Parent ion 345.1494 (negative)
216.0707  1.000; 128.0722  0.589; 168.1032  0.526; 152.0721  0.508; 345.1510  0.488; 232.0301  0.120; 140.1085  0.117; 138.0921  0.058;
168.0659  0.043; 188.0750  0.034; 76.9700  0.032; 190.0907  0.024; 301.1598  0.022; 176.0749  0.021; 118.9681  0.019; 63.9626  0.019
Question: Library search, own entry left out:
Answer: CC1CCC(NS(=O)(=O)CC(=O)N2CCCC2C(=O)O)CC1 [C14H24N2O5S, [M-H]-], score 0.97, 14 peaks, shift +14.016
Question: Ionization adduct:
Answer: [M-H]-
Question: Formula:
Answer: C15H26N2O5S
Question: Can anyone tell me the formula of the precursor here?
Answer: C15H25N2O5S-
Question: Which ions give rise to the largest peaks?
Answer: 232.0301 C8H10NO5S-, 216.0707 C9H14NO3S-, 152.0721 C8H10NO2-, 138.0921 C8H12NO-, 128.0722 C6H10NO2-
Question: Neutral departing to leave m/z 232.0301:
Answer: C7H15N
Question: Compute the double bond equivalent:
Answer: 4
Question: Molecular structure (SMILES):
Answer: CC1CCC(NS(=O)(=O)CC(=O)N2CCCCC2C(=O)O)CC1
Question: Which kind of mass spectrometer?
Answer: Bruker timsTOF Pro 2
Question: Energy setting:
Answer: stepped 20/40/60 eV
Question: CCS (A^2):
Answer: 179.8
